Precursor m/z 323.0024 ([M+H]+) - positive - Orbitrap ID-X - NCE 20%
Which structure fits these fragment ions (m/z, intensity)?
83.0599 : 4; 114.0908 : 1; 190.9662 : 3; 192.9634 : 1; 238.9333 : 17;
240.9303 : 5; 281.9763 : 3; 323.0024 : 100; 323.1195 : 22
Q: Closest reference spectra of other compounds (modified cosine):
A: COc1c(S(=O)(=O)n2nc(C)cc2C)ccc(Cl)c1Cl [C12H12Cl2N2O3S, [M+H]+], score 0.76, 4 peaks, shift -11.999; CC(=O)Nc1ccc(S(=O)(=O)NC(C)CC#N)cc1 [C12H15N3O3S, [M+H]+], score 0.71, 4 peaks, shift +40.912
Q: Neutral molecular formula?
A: C11H12Cl2N2O3S
